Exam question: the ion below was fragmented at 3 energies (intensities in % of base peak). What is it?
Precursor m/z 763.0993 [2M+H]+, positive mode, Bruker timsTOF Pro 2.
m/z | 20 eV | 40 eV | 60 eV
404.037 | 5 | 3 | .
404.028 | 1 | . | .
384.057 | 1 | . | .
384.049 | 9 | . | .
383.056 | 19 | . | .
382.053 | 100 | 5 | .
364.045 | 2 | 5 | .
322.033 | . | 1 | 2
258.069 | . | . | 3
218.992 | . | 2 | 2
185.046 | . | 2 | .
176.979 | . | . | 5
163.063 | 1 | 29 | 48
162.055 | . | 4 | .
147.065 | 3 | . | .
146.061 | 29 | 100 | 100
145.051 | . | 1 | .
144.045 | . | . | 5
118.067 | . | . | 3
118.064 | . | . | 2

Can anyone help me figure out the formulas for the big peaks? 146.061 C9H8NO+. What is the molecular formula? C15H15N3O5S2. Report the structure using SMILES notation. CC(=O)Nc1nc(C)c(S(=O)(=O)N2CCc3cccc(C(=O)O)c32)s1.
